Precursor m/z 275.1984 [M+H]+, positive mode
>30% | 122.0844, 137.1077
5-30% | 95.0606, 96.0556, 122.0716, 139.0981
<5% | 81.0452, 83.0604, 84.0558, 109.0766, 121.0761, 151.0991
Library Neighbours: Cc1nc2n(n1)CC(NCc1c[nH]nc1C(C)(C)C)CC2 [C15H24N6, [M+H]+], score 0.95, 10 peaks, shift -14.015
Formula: C14H22N6
Precursor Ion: C14H23N6+
Groups: secondary amine; pyrazole
Smiles: CC(C)(C)c1n[nH]cc1CNC1CCc2ncnn2C1
Instrument: Bruker timsTOF Pro 2
Collision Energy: 40 eV
Ccs: 167.0
